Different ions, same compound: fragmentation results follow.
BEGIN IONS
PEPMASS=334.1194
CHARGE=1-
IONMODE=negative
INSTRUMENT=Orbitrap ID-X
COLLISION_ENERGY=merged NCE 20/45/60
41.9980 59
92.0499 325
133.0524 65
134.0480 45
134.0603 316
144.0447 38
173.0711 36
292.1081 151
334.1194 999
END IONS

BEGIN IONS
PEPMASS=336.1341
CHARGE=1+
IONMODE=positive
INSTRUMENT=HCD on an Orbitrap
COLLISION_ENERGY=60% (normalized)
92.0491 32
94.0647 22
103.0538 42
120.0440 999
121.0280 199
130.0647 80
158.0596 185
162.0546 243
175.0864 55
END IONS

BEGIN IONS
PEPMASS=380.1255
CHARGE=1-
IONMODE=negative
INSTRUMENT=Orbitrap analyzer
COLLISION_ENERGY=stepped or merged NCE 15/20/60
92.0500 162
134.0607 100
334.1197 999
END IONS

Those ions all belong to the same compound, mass 335.1267 from 334.1194 as [M-H]-; 335.1268 from 336.1341 as [M+H]+; 335.1273 from 380.1255 as [M+HCOO]-.
Deduce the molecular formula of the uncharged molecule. C19H17N3O3
Annotate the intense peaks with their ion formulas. from the [M+HCOO]- precursor, 334.1197 C19H16N3O3-; 134.0607 C8H8NO-; 92.0500 C6H6N-
In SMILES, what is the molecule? C(=O)(NCc1cncc(-c2ccco2)c1)c1ccc(NC(C)=O)cc1
